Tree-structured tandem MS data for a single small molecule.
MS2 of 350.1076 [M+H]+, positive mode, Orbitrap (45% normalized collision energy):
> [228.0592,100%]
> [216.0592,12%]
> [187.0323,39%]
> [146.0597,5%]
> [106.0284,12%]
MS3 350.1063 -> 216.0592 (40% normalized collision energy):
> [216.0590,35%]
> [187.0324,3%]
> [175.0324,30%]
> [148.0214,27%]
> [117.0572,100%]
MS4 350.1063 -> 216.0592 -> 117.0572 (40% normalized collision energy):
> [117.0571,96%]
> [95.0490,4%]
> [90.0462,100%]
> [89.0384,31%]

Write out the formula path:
C18H16N5OS+ -(C7H6N2O)-> C11H10N3S+
1. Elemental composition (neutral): C18H15N5OS
2. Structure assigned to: N-({2-METHYL-6-PHENYLIMIDAZO[2,1-B][1,3,4]THIADIAZOL-5-YL}METHYL)PYRIDINE-3-CARBOXAMIDE
3. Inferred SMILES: Cc1nn2c(CNC(=O)c3cccnc3)c(-c3ccccc3)nc2s1
